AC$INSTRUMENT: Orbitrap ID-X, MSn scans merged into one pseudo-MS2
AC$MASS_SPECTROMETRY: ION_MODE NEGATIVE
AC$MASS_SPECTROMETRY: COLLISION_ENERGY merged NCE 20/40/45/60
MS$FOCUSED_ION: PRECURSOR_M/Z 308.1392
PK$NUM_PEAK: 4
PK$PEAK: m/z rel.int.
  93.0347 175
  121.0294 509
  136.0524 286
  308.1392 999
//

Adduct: [M-H]-
Candidate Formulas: C10H23N5O4S (-1.9 ppm), C15H23ClF3N (-2.1 ppm), C18H19N3O2 (-4.0 ppm), C10H21ClFN7O (-5.0 ppm); 15 CHNOPSFCl formulas within 5 ppm
Formula: C18H19N3O2
Fragments: 121.0294 C7H5O2-, 93.0347 C6H5O-
Smiles: COc1ccc(CCNc2cnc3ccccc3n2)cc1OC
Name: N-[2-(3,4-dimethoxyphenyl)ethyl]quinoxalin-2-amine
